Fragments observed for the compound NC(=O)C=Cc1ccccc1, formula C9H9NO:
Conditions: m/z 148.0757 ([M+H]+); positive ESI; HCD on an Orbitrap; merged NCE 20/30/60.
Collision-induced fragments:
44.0130:7[CH2NO+] 77.0384:7[C6H5+] 95.0489:43 103.0541:76[C8H7+] 105.0698:8[C8H9+] 131.0491:100[C9H7O+] 148.0757:30[C9H10NO+]
